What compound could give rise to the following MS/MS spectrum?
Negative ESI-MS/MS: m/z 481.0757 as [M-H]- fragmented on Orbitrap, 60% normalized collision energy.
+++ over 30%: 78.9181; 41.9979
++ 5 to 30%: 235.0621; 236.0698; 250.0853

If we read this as [M-H]-, the neutral should be 481.0757 + 1.0073 = 482.0830 Da.
Allowing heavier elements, C24H23BrN2O4 fits at -2.4 ppm (RDBE 14).
Can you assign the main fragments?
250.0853 C16H12NO2-, loss of C8H10BrNO2
236.0698 C15H10NO2-, loss of C9H12BrNO2
235.0621 C15H9NO2-, loss of C9H13BrNO2
78.9181 Br-, loss of C24H22N2O4; bromide
41.9979 CNO-, loss of C23H22BrNO3; cyanate
Matched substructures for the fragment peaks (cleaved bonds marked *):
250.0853 *Oc1ccc(C(*)c2c[nH]c3ccccc23)cc1OC
Assigned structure CCOc1ccc(C(CNC(=O)c2ccc(Br)o2)c2c[nH]c3ccccc23)cc1OC; molecular formula C24H23BrN2O4.
